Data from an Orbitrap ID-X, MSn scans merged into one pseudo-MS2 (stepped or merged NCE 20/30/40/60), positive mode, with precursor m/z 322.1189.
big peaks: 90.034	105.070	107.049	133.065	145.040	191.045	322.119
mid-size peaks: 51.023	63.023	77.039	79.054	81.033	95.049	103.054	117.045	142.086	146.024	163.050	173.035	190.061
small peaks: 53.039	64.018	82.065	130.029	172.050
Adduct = [M+H]+
Formula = C18H15N3O3
Fragments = 145.040 C8H5N2O+; 133.065 C9H9O+; 105.070 C8H9+
Smiles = O=C(NC1COc2ccccc2C1)c1n[nH]c(=O)c2ccccc12
